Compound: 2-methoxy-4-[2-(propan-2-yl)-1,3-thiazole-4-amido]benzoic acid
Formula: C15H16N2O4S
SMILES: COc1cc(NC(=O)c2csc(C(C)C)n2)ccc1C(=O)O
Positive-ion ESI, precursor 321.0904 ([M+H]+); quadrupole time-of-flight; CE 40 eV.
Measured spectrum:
> 30 %: [151.0394, 154.0329]
5–30 %: [126.0371, 150.0555, 176.0348, 303.0804]
≤ 5 %: [83.9900, 153.0482]
CCS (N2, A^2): 178.5
